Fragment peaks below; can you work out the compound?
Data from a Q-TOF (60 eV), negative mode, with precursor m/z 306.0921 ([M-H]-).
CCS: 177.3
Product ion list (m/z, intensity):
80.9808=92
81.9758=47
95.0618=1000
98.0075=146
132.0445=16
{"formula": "C14H17N3O3S", "name": "5-[3-(3,5-dimethyl-1H-pyrazol-1-yl)butanamido]thiophene-3-carboxylic acid", "smiles": "C(C)(CC(=O)Nc1cc(C(=O)O)cs1)n1nc(C)cc1C"}
